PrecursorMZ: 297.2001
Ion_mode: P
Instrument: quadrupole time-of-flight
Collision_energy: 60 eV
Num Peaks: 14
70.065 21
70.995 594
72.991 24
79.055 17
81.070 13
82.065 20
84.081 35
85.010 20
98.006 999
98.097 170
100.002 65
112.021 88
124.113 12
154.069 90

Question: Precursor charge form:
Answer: [M+H]+
Question: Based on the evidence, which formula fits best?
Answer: C16H28N2OS
Question: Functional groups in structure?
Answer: alcohol; tertiary amine; piperidine; thiazole
Question: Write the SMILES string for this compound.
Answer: CC(O)CC1CCCCN1Cc1csc(C(C)(C)C)n1
